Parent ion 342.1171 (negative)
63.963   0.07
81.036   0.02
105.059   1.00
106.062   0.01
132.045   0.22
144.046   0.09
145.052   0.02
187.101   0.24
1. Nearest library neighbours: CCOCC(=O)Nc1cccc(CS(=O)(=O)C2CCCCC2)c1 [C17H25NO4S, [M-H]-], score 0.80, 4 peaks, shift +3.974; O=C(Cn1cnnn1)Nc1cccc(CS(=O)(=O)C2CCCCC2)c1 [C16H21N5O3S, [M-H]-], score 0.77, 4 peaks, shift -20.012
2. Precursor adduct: [M-H]-
3. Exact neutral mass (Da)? 343.1242
4. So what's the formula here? C19H21NO3S
5. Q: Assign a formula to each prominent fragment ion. 187.101 C12H13NO-; 132.045 C8H6NO-; 105.059 C7H7N-
6. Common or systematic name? 2-methyl-N-[3-(phenylmethanesulfonylmethyl)phenyl]cyclopropane-1-carboxamide
7. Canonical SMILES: CC1CC1C(=O)Nc1cccc(CS(=O)(=O)Cc2ccccc2)c1
8. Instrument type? Bruker timsTOF Pro 2
9. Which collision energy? 60 eV
10. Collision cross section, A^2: 182.9
